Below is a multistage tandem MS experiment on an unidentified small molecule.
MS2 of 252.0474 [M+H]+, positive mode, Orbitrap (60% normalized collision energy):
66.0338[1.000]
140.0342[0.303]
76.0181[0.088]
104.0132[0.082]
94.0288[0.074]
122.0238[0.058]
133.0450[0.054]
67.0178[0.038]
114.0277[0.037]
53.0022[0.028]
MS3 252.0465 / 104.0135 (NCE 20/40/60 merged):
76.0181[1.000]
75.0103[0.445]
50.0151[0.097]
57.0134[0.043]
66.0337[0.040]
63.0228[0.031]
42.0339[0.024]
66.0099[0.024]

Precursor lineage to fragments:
C12H8F2NO3+, minus C6H6F2O2 gives C6H2NO+
{"formula": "C12H7F2NO3", "smiles": "n1ccc(C(=O)O)cc1Oc1ccc(F)cc1F"}
